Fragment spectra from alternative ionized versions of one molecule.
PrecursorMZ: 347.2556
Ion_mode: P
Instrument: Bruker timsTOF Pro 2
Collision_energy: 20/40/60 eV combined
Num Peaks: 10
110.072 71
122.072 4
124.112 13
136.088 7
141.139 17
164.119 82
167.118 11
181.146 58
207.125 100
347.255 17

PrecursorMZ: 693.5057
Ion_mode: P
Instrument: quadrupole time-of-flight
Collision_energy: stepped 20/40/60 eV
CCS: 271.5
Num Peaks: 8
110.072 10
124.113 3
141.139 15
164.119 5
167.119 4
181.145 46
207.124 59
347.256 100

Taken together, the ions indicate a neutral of 346.2483 from 347.2556 as [M+H]+; 346.2492 from 693.5057 as [2M+H]+.
1. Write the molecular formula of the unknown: C18H30N6O
2. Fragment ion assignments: from the [M+H]+ precursor, 207.125 C10H15N4O+; 181.146 C9H17N4+; 164.119 C9H14N3+; 141.139 C8H17N2+; 110.072 C5H8N3+
3. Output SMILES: C1CN(C2CC2)CCC1NC(=O)NC(c1nnc2n1CCC2)C(C)C
4. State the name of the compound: 1-(1-cyclopropylpiperidin-4-yl)-3-(2-methyl-1-{5H,6H,7H-pyrrolo[2,1-c][1,2,4]triazol-3-yl}propyl)urea
